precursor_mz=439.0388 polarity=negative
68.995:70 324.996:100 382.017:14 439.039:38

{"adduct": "[M-H]-", "candidate_formulas": "C12H12F3N6O7P (+0.8 ppm), C13H20ClF3N2O5S2 (+1.5 ppm), C17H14F6N2OS2 (+2.0 ppm), C16H11ClF6N4O2 (-3.2 ppm), C12H16Cl2FN8O3P (+3.8 ppm); 183 CHNOPSFCl formulas within 5 ppm", "formula": "C16H11ClF6N4O2", "rdbe": "10", "smiles": "Cn1c2c(c(=O)n(C)c1=O)C(C(F)(F)F)(C(F)(F)F)N=C(c1ccc(Cl)cc1)N2", "instrument": "Orbitrap ID-X", "collision_energy": "30% (normalized)"}
